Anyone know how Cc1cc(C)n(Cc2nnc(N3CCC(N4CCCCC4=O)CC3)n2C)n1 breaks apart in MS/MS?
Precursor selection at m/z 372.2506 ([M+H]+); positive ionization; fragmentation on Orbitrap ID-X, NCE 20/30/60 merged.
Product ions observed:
m/z,Abundance,annotation
68.049,9,C4H6N+
82.065,4,C5H8N+
100.076,5,C5H10NO+
109.076,4,C6H9N2+
111.067,4,C4H7N4+
123.067,4,C5H7N4+
137.108,4,C8H13N2+
138.091,26,C8H12NO+
165.139,13,C10H17N2+
166.123,19,C10H16NO+
276.182,100,C14H22N5O+
372.250,17,C19H30N7O+
